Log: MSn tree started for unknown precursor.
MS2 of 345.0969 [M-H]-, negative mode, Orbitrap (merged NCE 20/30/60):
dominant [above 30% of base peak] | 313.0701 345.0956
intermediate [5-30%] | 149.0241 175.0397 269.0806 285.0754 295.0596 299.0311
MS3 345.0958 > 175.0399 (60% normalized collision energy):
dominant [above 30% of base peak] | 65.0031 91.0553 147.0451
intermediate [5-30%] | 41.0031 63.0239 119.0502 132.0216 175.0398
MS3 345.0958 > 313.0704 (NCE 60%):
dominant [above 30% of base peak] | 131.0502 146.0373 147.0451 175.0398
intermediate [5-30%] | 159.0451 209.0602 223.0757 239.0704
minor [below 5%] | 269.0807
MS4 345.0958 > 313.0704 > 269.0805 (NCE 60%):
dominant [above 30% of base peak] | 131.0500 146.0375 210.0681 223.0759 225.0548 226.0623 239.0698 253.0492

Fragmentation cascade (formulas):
C18H17O7- -(CH4O)-> C17H13O6- -(CO2)-> C16H13O4-
Formula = C18H18O7
Class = Ethers
Smiles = COCc1c(O)cc(C)cc1Oc1c(C)c2c(c(O)c1O)C(=O)OC2
